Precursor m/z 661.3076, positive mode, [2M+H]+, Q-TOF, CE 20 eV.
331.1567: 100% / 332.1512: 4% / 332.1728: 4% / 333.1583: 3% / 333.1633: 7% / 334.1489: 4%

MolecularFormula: C17H22N4OS.
